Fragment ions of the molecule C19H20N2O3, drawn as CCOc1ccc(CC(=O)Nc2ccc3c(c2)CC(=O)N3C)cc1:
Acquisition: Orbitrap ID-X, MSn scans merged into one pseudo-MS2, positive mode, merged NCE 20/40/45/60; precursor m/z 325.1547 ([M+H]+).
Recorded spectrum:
(51.0229 12), (53.0385 3), (55.0178 4), (77.0384 17), (79.0541 5), (91.0540 3), (94.0650 4), (95.0490 12), (105.0446 4), (106.0650 10), (107.0489 88), (107.0727 17), (133.0759 3), (135.0802 42), (135.0915 13), (146.0599 3), (162.0787 3), (163.0864 63), (175.0866 3), (325.1541 100)
